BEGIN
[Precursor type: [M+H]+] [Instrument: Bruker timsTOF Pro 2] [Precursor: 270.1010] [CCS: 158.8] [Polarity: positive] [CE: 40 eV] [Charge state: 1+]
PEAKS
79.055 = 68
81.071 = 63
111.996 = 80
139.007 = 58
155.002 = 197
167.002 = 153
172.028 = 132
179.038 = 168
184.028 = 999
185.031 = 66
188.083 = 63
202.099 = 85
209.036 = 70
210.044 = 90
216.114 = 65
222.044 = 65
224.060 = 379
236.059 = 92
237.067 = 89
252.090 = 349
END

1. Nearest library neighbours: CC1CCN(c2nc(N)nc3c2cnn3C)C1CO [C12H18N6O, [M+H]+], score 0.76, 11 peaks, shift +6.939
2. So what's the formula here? C12H16ClN3O2
3. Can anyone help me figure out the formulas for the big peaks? 252.090 C12H15ClN3O+, 224.060 C10H11ClN3O+, 184.028 C7H7ClN3O+, 179.038 C9H8ClN2+, 155.002 C6H4ClN2O+
4. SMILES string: CC(O)C1CCCN1c1ncc(C(N)=O)cc1Cl
